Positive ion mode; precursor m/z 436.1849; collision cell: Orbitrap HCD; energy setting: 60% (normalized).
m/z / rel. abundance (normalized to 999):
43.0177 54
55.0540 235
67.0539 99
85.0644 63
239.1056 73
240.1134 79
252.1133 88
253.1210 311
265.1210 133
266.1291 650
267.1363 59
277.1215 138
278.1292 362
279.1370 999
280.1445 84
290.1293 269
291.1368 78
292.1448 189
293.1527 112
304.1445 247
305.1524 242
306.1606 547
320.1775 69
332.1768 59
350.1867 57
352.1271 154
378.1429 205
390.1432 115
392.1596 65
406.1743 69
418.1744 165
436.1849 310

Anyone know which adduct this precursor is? [M+H]+
Molecular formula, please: C22H24F3N3O3
Can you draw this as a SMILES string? Cc1cc(-c2ccc3nc(C4CCOCC4)n(CCOC(F)(F)F)c3c2)cn(C)c1=O
